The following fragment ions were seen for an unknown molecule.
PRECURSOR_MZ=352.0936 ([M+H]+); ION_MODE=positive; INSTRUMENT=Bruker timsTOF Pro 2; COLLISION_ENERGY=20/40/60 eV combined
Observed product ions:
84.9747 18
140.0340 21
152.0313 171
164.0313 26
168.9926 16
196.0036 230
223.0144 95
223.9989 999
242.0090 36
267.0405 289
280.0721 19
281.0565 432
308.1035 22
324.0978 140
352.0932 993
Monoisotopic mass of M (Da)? 351.0853. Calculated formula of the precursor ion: C16H16F2N3O2S+. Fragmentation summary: 281.0565 C13H11F2N2OS+; 267.0405 C12H9F2N2OS+; 223.9989 C10H4F2NOS+. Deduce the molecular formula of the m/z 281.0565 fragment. C13H11F2N2OS+. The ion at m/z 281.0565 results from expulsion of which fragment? C3H5NO. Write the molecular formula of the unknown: C16H15F2N3O2S. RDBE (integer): 10. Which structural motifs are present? amide, lactam, benzene ring, piperazine, thiazole, aryl fluoride. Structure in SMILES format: CC1C(=O)N(C)CCN1C(=O)c1csc(-c2c(F)cccc2F)n1. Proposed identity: 4-[2-(2,6-difluorophenyl)-1,3-thiazole-4-carbonyl]-1,3-dimethylpiperazin-2-one.
